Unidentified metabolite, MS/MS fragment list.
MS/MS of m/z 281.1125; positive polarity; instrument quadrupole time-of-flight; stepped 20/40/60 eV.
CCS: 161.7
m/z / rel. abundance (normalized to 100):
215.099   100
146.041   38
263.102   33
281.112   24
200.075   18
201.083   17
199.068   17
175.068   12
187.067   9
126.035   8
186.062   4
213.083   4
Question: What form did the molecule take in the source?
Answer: [M+H]+
Question: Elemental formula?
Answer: C14H17FN2OS
Question: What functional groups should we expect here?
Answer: alcohol; thioether; benzene ring; pyridine; aryl fluoride
Question: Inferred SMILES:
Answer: CSCC(C)(O)CNc1ccc2ccc(F)cc2n1
